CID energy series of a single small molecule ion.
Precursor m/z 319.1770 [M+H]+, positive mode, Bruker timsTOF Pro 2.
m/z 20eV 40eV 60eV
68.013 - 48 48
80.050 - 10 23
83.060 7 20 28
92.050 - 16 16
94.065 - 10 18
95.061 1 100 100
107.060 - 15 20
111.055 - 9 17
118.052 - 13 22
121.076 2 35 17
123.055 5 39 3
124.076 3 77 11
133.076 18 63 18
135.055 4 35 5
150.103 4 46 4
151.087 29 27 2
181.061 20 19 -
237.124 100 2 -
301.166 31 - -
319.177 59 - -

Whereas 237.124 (C12H17N2O3+) is the most intense fragment under gentle conditions, 95.061 (C5H7N2+) prevails under harsh ones.
{"formula": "C16H22N4O3", "smiles": "CCC(C)c1cc(C(=O)NC2CCOC2c2cnn(C)c2)on1"}
